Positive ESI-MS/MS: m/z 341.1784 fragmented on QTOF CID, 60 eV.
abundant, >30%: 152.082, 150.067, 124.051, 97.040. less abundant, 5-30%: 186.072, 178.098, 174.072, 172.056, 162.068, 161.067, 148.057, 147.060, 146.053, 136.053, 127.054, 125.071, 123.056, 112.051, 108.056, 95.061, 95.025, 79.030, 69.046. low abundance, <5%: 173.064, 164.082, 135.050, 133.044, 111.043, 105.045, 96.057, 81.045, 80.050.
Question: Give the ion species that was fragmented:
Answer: [M+H]+
Question: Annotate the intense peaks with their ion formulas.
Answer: 178.098 C9H12N3O+, 152.082 C7H10N3O+, 150.067 C7H8N3O+, 147.060 C10H8F+, 125.071 C6H9N2O+, 124.051 C5H6N3O+, 97.040 C4H5N2O+, 69.046 C3H5N2+
Question: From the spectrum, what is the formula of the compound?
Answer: C19H21FN4O
Question: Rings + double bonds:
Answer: 11
Question: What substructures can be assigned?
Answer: aniline nitrogen; benzene ring; indole; piperidine; aryl fluoride
Question: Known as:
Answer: 1-ethyl-3-[4-(6-fluoro-1H-indol-3-yl)piperidin-1-yl]-1,2-dihydropyrazin-2-one
Question: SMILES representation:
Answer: CCn1ccnc(N2CCC(c3c[nH]c4cc(F)ccc34)CC2)c1=O
